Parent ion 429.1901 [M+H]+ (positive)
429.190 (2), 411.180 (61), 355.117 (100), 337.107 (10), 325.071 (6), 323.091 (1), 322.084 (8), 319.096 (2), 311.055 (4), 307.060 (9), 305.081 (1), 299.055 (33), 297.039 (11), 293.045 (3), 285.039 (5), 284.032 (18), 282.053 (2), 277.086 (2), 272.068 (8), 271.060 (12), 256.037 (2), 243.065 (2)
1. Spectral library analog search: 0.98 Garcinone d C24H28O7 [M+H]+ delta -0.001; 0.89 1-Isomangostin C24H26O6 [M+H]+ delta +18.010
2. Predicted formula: C24H28O7
3. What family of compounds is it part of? Benzopyrans
4. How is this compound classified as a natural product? Shikimates and Phenylpropanoids / Xanthones
5. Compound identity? Cratoxylone
6. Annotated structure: COc1c(O)cc2oc3cc(O)c(CCC(C)(C)O)c(O)c3c(=O)c2c1CC=C(C)C
7. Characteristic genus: Garcinia
8. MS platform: Orbitrap ID-X
9. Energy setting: stepped or merged NCE 15/20/60
